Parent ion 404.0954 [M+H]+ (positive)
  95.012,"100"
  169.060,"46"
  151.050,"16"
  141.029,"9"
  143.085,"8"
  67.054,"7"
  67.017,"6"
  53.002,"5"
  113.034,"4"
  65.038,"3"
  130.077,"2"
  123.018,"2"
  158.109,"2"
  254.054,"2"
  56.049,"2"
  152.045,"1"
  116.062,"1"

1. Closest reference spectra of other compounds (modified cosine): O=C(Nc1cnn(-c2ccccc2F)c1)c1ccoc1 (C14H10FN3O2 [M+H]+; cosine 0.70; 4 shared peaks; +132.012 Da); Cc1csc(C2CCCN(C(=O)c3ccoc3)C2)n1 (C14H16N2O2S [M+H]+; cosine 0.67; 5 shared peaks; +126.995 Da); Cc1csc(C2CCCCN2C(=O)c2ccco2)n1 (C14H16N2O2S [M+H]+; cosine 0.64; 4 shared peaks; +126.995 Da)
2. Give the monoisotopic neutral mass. 403.0895
3. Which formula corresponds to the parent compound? C19H22BrN3O2
4. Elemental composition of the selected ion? C19H23BrN3O2+
5. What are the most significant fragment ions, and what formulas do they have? 151.050 C7H7N2O2+, 143.085 C11H11+, 67.054 C5H7+, 67.017 C4H3O+, 53.002 C3HO+
6. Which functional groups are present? amide; benzene ring; piperidine; aryl bromide
7. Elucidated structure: CCn1nc(C(=O)N2CCC(C)(c3ccc(Br)cc3)CC2)ccc1=O
8. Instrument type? Orbitrap ID-X
9. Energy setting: NCE 60
